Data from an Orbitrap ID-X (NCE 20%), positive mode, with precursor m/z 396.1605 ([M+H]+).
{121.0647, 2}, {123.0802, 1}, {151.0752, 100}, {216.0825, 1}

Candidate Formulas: C23H22FNO4 (-0.2 ppm), C16H30NO6PS (+0.2 ppm), C11H25N9O3S2 (+2.6 ppm), C13H28F2NO8P (+2.9 ppm); 56 CHNOPSFCl formulas within 5 ppm
Formula: C23H22FNO4
Precursor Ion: C23H23FNO4+
Fragments: 151.0752 C9H11O2+
Smiles: c1ccccc1Oc1ccc(F)cc1N(Cc1cc(OC)ccc1OC)C(C)=O
